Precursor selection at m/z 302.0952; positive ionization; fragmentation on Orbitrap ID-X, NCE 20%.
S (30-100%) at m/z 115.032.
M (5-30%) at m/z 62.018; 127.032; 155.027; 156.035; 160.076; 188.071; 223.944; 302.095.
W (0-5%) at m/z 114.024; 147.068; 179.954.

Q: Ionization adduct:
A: [M+H]+
Q: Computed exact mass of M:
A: 301.0885
Q: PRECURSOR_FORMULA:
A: C15H16N3O2S+
Q: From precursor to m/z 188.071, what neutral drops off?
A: C4H6N2S
Q: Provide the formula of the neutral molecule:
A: C15H15N3O2S
Q: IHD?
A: 10
Q: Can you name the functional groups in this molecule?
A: amide, benzene ring, indole, thiazole
Q: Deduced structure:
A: Cc1cnc(NC(=O)COc2cccc3c2ccn3C)s1
